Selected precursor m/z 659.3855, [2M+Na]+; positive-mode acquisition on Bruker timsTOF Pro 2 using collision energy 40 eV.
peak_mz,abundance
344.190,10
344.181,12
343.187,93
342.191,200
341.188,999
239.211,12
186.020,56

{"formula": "C15H30N2O3S", "smiles": "CC(C)CCC1CCCCN1C(=O)NC(C)CS(C)(=O)=O"}
